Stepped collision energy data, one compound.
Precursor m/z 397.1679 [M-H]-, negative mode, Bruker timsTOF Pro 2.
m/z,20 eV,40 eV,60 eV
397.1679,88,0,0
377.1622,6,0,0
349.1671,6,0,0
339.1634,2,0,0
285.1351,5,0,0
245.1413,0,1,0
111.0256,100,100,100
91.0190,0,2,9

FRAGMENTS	111.0256 C6H4FO-
FORMULA	C21H23FN4O3
SMILES	Cc1c(C)n(CC2CCCO2)c2ncnc(NC(=O)COc3ccccc3F)c12
